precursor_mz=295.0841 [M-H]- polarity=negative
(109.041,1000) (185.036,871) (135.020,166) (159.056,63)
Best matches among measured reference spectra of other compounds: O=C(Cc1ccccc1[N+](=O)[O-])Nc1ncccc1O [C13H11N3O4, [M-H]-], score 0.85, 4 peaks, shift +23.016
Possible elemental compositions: C7H14ClFN8O2 (+0.5 ppm), C15H12N4O3 (+1.5 ppm), C7H13F5N4O3 (+2.0 ppm), C12H16ClF3N2O (+3.5 ppm), C13H17N2O4P (-4.1 ppm); 21 CHNOPSFCl formulas within 5 ppm
What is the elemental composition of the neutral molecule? C15H12N4O3
Tentative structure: O=C(Cc1n[nH]c(=O)c2ccccc12)Nc1ccc[nH]c1=O
Instrument: Orbitrap ID-X
Energy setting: NCE 30
